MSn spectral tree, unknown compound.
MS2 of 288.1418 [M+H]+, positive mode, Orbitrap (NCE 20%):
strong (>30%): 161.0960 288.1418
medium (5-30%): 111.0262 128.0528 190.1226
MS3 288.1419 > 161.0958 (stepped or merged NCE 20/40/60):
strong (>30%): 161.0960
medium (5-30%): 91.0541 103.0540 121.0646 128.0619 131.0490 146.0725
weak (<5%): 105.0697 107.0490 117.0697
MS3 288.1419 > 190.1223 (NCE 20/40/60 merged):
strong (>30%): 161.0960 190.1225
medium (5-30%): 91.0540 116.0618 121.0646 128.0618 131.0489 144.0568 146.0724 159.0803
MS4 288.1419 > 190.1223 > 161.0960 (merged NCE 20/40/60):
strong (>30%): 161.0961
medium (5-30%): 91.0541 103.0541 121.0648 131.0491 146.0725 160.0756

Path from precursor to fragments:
C17H22NOS+ -(C6H9NS)-> C11H13O+
C17H22NOS+ -(C5H6S)-> C12H16NO+ -(CH3N)-> C11H13O+
{"formula": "C17H21NOS", "class": "Benzenoids > Tetralins", "smiles": "COc1cccc2c1CCC(NCCc1cccs1)C2"}
